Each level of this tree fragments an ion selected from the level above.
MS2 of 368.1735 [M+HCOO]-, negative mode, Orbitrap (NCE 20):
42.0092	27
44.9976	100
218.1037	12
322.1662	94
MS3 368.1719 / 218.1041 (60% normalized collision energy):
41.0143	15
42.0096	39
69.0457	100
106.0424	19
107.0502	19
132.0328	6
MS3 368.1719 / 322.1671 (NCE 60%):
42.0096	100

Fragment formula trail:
C19H22N5O3-, minus C9H10O2 gives C10H12N5O-
C19H22N5O3-, minus CH2O2 gives C18H20N5O-
{"formula": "C18H21N5O", "smiles": "CCn1nnnc1NCc1cccc(OCc2ccc(C)cc2)c1"}
